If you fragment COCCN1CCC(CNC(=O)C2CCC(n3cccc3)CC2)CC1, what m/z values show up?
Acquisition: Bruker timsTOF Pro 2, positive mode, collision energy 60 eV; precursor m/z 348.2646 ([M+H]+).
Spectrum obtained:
68.0507 7 C4H6N+
77.0394 10 C6H5+
79.0550 37 C6H7+
80.0503 25 C5H6N+
81.0707 80 C6H9+
82.0655 6 C5H8N+
94.0291 9 C5H4NO+
94.0660 7 C6H8N+
95.0742 3 C6H9N+
96.0814 6 C6H10N+
98.0970 34 C6H12N+
102.0922 7 C5H12NO+
106.0659 23 C7H8N+
120.0815 26 C8H10N+
124.1129 20 C8H14N+
148.1128 13 C10H14N+
154.1235 5 C9H16NO+
156.1392 100 C9H18NO+
158.0977 5 C11H12N+
176.1078 24 C11H14NO+
Ion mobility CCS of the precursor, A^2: 184.9
